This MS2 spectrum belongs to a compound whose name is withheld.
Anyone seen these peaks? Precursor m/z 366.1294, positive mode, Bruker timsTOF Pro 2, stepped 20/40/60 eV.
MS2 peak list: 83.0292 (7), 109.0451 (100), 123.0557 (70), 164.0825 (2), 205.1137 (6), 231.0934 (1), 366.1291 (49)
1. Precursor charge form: [M+H]+
2. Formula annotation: C17H20FN3O3S
3. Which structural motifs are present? amide, benzene ring, pyrazole, aryl fluoride
4. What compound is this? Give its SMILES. Cc1cc(C(=O)N(Cc2ccccc2F)C2CCS(=O)(=O)C2)n(C)n1
